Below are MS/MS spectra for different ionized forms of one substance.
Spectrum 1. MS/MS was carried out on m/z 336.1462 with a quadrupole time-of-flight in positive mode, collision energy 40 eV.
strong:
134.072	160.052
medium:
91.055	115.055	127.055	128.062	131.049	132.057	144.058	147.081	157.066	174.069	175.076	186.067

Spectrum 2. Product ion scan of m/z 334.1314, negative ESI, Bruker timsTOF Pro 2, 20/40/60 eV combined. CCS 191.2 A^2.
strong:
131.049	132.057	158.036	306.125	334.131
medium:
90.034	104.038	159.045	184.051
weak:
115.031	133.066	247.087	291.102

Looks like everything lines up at 335.1389 from 336.1462 as [M+H]+, 335.1387 from 334.1314 as [M-H]- neutral.
1. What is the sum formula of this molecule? C18H17N5O2
2. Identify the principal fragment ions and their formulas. from the [M-H]- precursor, 159.045 C10H7O2-; 131.049 C9H7O-; 90.034 C6H4N-
3. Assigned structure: c1ccc(OC)cc1C1CC1C(=O)Nc1cccc(-n2cnnn2)c1
4. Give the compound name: 2-(3-methoxyphenyl)-N-[3-(1H-1,2,3,4-tetrazol-1-yl)phenyl]cyclopropane-1-carboxamide
